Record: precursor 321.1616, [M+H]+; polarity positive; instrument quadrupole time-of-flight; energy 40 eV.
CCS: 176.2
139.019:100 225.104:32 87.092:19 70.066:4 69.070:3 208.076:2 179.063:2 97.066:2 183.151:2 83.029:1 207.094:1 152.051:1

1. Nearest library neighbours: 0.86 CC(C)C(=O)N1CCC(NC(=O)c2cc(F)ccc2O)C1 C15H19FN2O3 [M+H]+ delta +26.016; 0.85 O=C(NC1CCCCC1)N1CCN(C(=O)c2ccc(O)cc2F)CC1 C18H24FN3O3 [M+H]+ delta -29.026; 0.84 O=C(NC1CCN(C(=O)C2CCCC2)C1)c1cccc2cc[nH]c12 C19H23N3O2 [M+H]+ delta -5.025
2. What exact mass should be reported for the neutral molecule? 320.1536
3. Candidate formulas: C17H21FN2O3 (+2.2 ppm), C13H25F4O2P (+4.7 ppm), C17H24ClF3 (+7.7 ppm), C12H24N4O4S (+7.8 ppm); 35 CHNOPSFCl formulas within 10 ppm
4. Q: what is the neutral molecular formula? C17H21FN2O3
5. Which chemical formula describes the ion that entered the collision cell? C17H22FN2O3+
6. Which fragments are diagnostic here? 70.066 = pyrrolinium (proline/pyrrolidine immonium)
7. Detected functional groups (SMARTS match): amide; phenol; benzene ring; pyrrolidine; aryl fluoride
8. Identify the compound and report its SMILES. O=C(NC1CCN(C(=O)C2CCCC2)C1)c1ccc(O)cc1F
